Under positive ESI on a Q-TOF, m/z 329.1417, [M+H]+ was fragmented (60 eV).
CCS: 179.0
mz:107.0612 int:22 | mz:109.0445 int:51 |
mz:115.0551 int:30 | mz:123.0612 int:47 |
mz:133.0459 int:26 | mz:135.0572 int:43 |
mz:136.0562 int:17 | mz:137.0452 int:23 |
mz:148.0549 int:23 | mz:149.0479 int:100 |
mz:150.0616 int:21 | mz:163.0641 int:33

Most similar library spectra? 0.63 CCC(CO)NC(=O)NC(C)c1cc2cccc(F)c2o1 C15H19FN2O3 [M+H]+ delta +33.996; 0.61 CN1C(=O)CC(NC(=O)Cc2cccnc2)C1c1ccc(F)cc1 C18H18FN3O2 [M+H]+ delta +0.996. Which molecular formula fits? C17H17FN4O2. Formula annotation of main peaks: 133.0459 C9H6F+; 123.0612 C8H8F+; 109.0445 C7H6F+. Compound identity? 2-(4-fluoro-3-methylphenyl)-4-{3-methyl-[1,2]oxazolo[5,4-d]pyrimidin-4-yl}morpholine. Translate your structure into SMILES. Cc1cc(C2CN(c3ncnc4onc(C)c34)CCO2)ccc1F.
